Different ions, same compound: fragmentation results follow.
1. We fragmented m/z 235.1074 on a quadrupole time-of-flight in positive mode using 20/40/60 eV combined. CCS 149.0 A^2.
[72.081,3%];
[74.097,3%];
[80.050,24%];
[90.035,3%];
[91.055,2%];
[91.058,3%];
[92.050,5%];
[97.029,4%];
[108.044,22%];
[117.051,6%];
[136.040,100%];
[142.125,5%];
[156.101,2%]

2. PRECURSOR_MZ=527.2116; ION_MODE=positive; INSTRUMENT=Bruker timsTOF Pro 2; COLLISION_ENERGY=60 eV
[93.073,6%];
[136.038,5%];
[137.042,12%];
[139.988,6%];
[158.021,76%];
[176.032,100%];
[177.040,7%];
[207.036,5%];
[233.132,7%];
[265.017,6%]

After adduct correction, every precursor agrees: 252.1107 from 235.1074 as [M+H-H2O]+; 252.1112 from 527.2116 as [2M+Na]+.
Formula: C12H16N2O4
Fragments: from the [M+H-H2O]+ precursor, 136.040 C7H6NO2+; 108.044 C6H6NO+; 97.029 C5H5O2+; 92.050 C6H6N+; 80.050 C5H6N+
Smiles: CCCN(CC(=O)O)C(=O)c1ccc(C)[nH]c1=O
